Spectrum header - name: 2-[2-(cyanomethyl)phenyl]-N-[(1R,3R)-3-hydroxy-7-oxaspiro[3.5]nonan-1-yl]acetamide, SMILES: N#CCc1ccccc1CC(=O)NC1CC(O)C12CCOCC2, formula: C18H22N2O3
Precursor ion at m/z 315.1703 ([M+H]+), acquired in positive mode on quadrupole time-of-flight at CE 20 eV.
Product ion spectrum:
{93.070, 20} [C7H9+]
{95.086, 9} [C7H11+]
{105.070, 36} [C8H9+]
{122.097, 18} [C8H12N+]
{123.081, 89} [C8H11O+]
{130.066, 46} [C9H8N+]
{140.107, 100} [C8H14NO+]
{175.087, 57} [C10H11N2O+]
{187.087, 9} [C11H11N2O+]
{267.149, 17} [C17H19N2O+]
{297.160, 48} [C18H21N2O2+]
{315.171, 71} [C18H23N2O3+]
Ion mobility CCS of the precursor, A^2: 169.3
